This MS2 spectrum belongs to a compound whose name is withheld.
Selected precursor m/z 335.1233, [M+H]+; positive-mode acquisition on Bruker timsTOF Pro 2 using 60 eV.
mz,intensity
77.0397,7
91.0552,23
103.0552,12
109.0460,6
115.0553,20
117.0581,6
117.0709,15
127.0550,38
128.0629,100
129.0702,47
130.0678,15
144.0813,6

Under [M+H]+, neutral M equals 335.1233 - 1.0073 = 334.1160 Da.
78 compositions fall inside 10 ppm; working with C17H19FN2O2S (+2.7 ppm; RDBE 9).
The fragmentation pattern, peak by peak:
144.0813 C10H10N+, loss of C7H10FNO2S
129.0702 C10H9+, loss of C7H11FN2O2S
109.0460 C7H6F+, loss of C10H14N2O2S; fluorobenzyl
Matched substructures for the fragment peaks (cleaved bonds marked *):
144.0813 *C1CNCC1c1ccccc1
109.0460 *c1cccc(C)c1F
Output: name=rac-2-fluoro-3-methyl-N-[(3R,4S)-4-phenylpyrrolidin-3-yl]benzene-1-sulfonamide; formula=C17H19FN2O2S; smiles=Cc1cccc(S(=O)(=O)NC2CNCC2c2ccccc2)c1F
This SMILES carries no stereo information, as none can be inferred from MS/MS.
